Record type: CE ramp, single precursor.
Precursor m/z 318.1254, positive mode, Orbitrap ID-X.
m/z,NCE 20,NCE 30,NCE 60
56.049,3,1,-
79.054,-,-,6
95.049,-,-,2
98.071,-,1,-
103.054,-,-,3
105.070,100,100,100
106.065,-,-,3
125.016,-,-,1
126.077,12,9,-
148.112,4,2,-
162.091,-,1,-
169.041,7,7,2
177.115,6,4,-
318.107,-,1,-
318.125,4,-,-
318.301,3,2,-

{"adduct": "[M+H]+", "fragments": "105.070 C8H9+", "formula": "C18H20ClNO2", "smiles": "Cc1ccc(CNC(=O)C(C)Oc2ccc(Cl)cc2C)cc1"}
